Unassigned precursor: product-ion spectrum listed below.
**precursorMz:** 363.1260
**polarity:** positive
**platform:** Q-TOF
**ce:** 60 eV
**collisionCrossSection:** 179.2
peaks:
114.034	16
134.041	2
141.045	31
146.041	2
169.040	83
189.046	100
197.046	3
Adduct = [M+H]+
Formula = C20H15FN4O2
Smiles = C(CNC(=O)C(=O)Nc1cnc2c(F)cccc2c1)c1ccc(C#N)cc1
